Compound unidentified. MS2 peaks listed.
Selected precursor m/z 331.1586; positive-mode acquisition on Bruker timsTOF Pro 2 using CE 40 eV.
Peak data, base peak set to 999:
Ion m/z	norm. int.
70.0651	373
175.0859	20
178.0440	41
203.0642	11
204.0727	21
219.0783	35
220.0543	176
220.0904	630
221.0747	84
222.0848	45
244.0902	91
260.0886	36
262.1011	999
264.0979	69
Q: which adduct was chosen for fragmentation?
[M+H]+
Anyone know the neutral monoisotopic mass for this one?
330.1514
Composition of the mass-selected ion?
C17H23N4OS+
Formula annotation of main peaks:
260.0886 C13H14N3OS+; 178.0440 C8H8N3S+; 70.0651 C4H8N+
Suggest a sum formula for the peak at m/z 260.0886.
C13H14N3OS+
Annotated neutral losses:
C4H9N (pyrrolidine) to 260.0886
Characteristic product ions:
70.0651 = pyrrolinium (proline/pyrrolidine immonium)
Which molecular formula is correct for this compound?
C17H22N4OS
RDBE:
9
Groups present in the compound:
amide; secondary amine; benzene ring; pyrrolidine; thiazole
Elucidated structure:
O=C(CC1CCCN1)Nc1ccc2nc(N3CCCC3)sc2c1
